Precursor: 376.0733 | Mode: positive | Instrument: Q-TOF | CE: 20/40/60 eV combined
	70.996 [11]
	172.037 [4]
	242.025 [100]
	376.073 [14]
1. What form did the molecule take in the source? [M+H]+
2. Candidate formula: C18H12F3N3OS
3. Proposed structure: Cc1ccn(Cc2csc(-c3ccc(C(F)(F)F)cc3)n2)c(=O)c1C#N
